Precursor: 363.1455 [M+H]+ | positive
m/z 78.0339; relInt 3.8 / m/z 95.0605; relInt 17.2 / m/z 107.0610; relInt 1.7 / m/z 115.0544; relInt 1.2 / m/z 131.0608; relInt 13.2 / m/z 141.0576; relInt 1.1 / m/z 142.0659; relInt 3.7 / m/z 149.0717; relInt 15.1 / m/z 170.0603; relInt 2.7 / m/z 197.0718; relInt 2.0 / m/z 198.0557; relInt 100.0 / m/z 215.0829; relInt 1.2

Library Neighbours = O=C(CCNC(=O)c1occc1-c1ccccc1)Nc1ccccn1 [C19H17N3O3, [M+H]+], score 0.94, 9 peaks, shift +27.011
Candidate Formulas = C20H18N4O3 (+0.9 ppm), C11H21F3N4O6 (-8.5 ppm), C12H19FN6O6 (+8.9 ppm); 95 CHNOPSFCl formulas within 10 ppm
Formula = C20H18N4O3
Name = N-(pyridin-2-yl)-3-{[4-(pyridin-3-yloxy)phenyl]formamido}propanamide
Smiles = c1ccc(Oc2ccc(C(=O)NCCC(=O)Nc3ccccn3)cc2)cn1
Instrument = Bruker timsTOF Pro 2
Collision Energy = 40 eV
Ccs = 194.9
